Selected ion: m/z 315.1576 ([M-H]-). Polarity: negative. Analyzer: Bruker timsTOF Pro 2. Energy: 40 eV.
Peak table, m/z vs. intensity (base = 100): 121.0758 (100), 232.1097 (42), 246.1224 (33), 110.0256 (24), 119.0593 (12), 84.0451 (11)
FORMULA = C15H20N6O2
SMILES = O=C(c1[nH]nc2c1CCCC2)N1CCC(O)(Cn2ccnn2)C1
